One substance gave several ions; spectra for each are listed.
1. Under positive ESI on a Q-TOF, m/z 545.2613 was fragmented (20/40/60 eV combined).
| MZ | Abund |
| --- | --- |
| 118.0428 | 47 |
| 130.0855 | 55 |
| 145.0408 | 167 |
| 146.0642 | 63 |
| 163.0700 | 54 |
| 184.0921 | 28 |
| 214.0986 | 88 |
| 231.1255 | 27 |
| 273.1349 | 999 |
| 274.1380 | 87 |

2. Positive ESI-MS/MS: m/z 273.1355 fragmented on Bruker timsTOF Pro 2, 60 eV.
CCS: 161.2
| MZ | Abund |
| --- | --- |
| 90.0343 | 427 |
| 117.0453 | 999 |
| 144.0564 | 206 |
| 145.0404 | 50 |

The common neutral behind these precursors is 272.1270 from 545.2613 as [2M+H]+; 272.1282 from 273.1355 as [M+H]+.
Q: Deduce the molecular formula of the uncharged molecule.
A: C14H16N4O2
Q: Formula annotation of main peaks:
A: from the [M+H]+ precursor, 145.0404 C8H5N2O+, 144.0564 C8H6N3+, 117.0453 C7H5N2+
Q: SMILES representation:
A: CC(=O)N1CC(C)(NC(=O)c2cc3cccn3cn2)C1
